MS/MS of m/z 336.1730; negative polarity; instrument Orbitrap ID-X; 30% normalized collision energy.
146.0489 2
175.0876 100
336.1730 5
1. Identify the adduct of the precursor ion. [M-H]-
2. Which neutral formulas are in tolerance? C14H29Cl2N5 (+0.8 ppm), C15H26F3N3S (+1.0 ppm), C12H25ClFN7O (+2.9 ppm), C20H23N3O2 (+3.7 ppm), C12H24F5N3O2 (+4.2 ppm); 15 CHNOPSFCl formulas within 5 ppm
3. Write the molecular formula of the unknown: C20H23N3O2
4. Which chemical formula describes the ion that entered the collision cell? C20H22N3O2-
5. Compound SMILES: c12cc(NC(=O)NCCCc3ccccc3)ccc1N(CC)C(=O)C2
